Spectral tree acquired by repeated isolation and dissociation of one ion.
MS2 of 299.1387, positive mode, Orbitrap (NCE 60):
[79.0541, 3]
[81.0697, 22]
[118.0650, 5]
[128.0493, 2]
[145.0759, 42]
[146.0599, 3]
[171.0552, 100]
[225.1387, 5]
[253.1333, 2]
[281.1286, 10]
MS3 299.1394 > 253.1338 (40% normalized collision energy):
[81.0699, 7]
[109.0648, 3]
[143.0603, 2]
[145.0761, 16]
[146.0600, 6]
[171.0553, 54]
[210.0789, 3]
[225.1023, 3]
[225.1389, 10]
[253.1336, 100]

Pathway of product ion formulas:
C17H19N2O3+ -(CH2O2)-> C16H17N2O+
Which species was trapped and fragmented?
[M+H]+
Which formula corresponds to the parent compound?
C17H18N2O3
Any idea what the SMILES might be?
O=C(O)C1CCCCC1C(=O)Nc1cnc2ccccc2c1
